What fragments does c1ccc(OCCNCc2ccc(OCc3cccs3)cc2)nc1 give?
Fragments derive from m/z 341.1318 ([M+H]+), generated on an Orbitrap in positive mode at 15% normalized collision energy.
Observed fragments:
97.011:100 203.053:34 246.095:10 341.132:5
